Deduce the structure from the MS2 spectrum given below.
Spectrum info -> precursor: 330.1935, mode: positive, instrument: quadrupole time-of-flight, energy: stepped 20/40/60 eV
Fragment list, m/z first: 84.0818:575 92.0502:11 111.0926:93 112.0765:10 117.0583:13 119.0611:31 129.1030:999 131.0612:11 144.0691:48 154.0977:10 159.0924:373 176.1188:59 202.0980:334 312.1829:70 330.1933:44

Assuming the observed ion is [M+H]+, M is 330.1935 - 1.0073 = 329.1862 Da.
Searched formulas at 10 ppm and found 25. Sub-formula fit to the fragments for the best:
C14H24FN5O3 -0.3 ppm, 73%
C15H28N3O3P -1.8 ppm, 73%
C17H23N5O2 +3.2 ppm, 100%
C9H27N7O4S +5.2 ppm, 75%
C12H23F4N5O +7.1 ppm, 79%
Most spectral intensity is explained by C17H23N5O2; it sits at +3.2 ppm with RDBE 9.
The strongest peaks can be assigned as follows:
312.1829 C17H22N5O+, loss of water (H2O)
202.0980 C11H12N3O+, loss of C6H12N2O
176.1188 C10H14N3+, loss of C7H10N2O2
159.0924 C10H11N2+, loss of C7H13N3O2
129.1030 C6H13N2O+, loss of C11H11N3O
111.0926 C6H11N2+, loss of C11H13N3O2
84.0818 C5H10N+, loss of C12H14N4O2; tetrahydropyridinium (piperidine type)
Substructures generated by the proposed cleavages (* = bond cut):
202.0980 *C(=O)NCCc1nn(C)c2ccccc12
176.1188 *NCCc1nn(C)c2ccccc12
159.0924 *CCc1nn(C)c2ccccc12
129.1030 *NC1C(=O)NCCC1C
Verdict: CC1CCNC(=O)C1NC(=O)NCCc1nn(C)c2ccccc12 (formula C17H23N5O2).
